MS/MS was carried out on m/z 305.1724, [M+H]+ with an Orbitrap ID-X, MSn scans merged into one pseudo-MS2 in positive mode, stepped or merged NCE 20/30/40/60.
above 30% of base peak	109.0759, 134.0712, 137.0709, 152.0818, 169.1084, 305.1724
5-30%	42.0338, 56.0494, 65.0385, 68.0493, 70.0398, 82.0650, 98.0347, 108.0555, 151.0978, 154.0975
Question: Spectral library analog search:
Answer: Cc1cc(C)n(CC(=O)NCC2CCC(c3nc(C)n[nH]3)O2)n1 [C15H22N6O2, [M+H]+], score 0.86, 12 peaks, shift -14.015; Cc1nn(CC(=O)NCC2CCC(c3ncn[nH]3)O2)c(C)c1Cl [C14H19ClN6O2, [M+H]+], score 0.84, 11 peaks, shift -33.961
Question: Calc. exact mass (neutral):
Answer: 304.1648
Question: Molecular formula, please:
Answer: C14H20N6O2
Question: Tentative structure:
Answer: Cc1cc(C)n(CC(=O)NCC2CCC(c3ncn[nH]3)O2)n1
